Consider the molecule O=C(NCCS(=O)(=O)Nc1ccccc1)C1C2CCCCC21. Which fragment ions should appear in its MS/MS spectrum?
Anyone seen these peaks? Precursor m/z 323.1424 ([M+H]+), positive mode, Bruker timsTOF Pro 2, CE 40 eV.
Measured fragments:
67.0547:117 77.0394:46 79.0549:260 81.0341:174 81.0703:104 93.0702:81 95.0863:703 105.0710:58 123.0815:999 166.1232:131 230.0862:132
